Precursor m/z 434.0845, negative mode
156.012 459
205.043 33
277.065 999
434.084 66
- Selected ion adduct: [M-H]-
- exact_mass_neutral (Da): 435.0923
- Based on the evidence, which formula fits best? C19H21N3O5S2
- Neutral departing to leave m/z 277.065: C6H7NO2S
- rdbe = 11
- Which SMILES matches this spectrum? Cc1sc2nc(C(C)OC(=O)CCNS(=O)(=O)c3ccccc3)[nH]c(=O)c2c1C
- Instrument: Bruker timsTOF Pro 2
- CE: 20 eV
- CCS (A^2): 274.2
